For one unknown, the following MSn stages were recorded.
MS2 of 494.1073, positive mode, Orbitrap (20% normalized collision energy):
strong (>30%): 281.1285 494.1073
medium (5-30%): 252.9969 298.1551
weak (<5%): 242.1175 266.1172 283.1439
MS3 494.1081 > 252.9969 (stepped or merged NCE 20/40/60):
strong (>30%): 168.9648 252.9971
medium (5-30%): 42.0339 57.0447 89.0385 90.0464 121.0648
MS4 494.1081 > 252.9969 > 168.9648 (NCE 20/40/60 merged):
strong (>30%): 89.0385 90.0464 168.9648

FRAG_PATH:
C25H25BrN3O3+ -(C15H15NO2)-> C10H10BrN2O+ -(C3H4N2O)-> C7H6Br+
{"adduct": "[M+H]+", "formula": "C25H24BrN3O3", "smiles": "COc1ccc(CC(=O)Nc2ccc(C(C)=NNC(=O)Cc3ccc(Br)cc3)cc2)cc1"}
